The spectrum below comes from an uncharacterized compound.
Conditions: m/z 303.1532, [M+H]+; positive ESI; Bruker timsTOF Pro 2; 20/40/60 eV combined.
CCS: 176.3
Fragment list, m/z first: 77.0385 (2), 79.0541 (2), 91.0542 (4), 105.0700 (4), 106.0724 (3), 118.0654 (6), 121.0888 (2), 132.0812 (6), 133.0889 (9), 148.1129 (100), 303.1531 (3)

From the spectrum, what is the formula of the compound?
C17H22N2OS
What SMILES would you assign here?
c1c(C)cc(NC(C)C(=O)NCCc2cccs2)cc1C
